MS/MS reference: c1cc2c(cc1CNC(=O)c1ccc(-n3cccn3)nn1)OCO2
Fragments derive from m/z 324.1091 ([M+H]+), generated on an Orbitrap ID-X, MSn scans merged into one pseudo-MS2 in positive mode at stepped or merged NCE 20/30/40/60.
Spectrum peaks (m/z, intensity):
51.0229 : 48;
77.0385 : 32;
79.0542 : 10;
95.0492 : 13;
105.0336 : 10;
105.0447 : 5;
130.0650 : 2;
135.0440 : 100;
143.0732 : 5;
186.0550 : 4;
324.1060 : 16
